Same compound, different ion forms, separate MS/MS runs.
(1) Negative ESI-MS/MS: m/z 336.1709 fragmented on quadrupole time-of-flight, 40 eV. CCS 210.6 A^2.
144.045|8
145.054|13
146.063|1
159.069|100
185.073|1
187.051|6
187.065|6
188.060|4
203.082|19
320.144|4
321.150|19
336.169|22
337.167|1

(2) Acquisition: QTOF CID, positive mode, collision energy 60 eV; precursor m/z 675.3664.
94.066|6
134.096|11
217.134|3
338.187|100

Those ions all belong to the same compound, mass 337.1782 from 336.1709 as [M-H]-, 337.1796 from 675.3664 as [2M+H]+.
1. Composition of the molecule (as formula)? C20H23N3O2
2. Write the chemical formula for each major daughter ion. from the [M-H]- precursor, 321.150 C19H19N3O2-; 203.082 C11H11N2O2-; 159.069 C10H9NO-; 145.054 C9H7NO-; 144.045 C9H6NO-
3. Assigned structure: Cc1ccc(C(C)(C)NC(=O)c2ccc3c(c2)C(C)(C)C(=O)N3)cn1
